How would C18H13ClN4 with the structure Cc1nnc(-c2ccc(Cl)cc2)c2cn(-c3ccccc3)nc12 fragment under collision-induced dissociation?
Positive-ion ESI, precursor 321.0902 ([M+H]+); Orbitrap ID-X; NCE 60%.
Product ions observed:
77.038:28[C6H5+] 95.049:22 104.049:86 105.070:26 115.054:15 129.044:20 135.080:24 139.006:25 143.060:30 152.026:44 162.010:23 177.021:73 184.087:16 194.071:19[C12H8N3+] 244.087:46 245.095:37 280.064:25 285.114:36[C18H13N4+] 321.090:100[C18H14ClN4+]
